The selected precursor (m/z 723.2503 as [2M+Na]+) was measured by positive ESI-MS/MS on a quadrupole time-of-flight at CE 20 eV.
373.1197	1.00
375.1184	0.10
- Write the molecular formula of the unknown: C17H22N2O4S
- What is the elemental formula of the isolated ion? C34H44N4NaO8S2+
